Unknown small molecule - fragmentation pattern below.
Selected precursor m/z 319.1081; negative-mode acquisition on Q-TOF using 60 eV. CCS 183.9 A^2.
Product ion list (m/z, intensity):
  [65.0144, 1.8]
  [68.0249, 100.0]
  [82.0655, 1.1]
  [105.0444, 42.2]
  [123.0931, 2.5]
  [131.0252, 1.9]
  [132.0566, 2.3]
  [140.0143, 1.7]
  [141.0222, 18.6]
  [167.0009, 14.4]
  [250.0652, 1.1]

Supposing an [M-H]- ion, M works out to 319.1081 + 1.0073 = 320.1154 Da.
Accurate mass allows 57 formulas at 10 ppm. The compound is C14H17ClN6O (+0.4 ppm, 9 rings plus double bonds).
Consistent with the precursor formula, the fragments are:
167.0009 C7H4ClN2O-, loss of C7H12N4
141.0222 C6H6ClN2-, loss of C8H10N4O
105.0444 C6H5N2-, loss of C8H11ClN4O
68.0249 C2H2N3-, loss of C12H14ClN3O
These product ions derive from Cc1nccc(NC(=O)N2CCCC(n3ccnn3)C2)c1Cl, molecular formula C14H17ClN6O.
